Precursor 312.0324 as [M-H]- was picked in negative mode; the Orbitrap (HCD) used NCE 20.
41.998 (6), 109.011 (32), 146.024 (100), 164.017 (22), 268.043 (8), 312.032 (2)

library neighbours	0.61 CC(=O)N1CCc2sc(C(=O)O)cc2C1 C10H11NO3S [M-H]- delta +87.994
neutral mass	313.0409
candidate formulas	C14H13F2NOS2 (-3.1 ppm), C12H4F5N5 (+3.2 ppm), C16H11NO4S (-3.8 ppm); 35 CHNOPSFCl formulas within 5 ppm
formula	C16H11NO4S
smiles	O=C(O)c1ccccc1SCN1C(=O)c2ccccc2C1=O
